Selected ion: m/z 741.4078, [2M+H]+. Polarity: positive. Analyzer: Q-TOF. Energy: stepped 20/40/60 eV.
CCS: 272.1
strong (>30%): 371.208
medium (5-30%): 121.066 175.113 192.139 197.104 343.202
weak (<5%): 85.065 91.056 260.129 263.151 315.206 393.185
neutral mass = 370.2005
formula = C20H26N4O3
groups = amide, methoxy, benzene ring
smiles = COc1ccccc1C1(CNC(=O)c2cn(CC3(C)COC3)nn2)CCC1
